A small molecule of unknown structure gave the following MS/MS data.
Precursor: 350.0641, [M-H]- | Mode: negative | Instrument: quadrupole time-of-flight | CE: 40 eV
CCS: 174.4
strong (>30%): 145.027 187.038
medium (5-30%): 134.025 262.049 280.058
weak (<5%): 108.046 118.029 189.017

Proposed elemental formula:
C17H12F3NO4
Proposed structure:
O=C(O)C1CN(C(=O)c2cccc(C(F)(F)F)c2)c2ccccc2O1
Compound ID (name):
4-[3-(trifluoromethyl)benzoyl]-3,4-dihydro-2H-1,4-benzoxazine-2-carboxylic acid
